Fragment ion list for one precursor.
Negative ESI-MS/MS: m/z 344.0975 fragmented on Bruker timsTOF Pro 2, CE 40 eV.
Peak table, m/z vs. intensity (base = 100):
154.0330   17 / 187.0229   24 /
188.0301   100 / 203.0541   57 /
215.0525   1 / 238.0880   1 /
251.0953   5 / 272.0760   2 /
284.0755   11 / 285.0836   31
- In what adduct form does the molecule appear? [M-H]-
- What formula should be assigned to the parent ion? C18H18NO4S-
- Best-fit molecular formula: C18H19NO4S
- SMILES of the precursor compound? COc1ccc(-c2cc(C(=O)N3CCCC3C(=O)O)sc2C)cc1
